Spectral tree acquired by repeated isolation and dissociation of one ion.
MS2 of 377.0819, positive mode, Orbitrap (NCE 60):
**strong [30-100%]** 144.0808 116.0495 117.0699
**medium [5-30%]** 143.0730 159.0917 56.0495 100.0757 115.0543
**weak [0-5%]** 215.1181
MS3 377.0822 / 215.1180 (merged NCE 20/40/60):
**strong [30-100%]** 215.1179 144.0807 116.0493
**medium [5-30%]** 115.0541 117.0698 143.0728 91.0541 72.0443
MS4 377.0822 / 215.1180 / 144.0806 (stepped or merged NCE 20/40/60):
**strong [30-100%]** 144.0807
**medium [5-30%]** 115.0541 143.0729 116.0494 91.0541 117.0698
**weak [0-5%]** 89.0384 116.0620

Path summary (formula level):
C19H19Cl2N2O2+, minus C6H4Cl2O gives C13H15N2O+, minus C3H5NO gives C10H10N+
{"adduct": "[M+H]+", "formula": "C19H18Cl2N2O2", "smiles": "CC(Oc1ccc(Cl)cc1Cl)C(=O)NN=C1CCCc2ccccc21"}
